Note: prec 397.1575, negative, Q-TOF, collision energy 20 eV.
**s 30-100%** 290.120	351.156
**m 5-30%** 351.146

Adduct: [M+HCOO]-
Formula: C18H22F2N2O3
Neutral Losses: CH2O2 (formic acid from the adduct) to 351.156
Smiles: CC(=O)NC(CC(=O)N1CCOCC12CCC2)c1ccc(F)cc1F
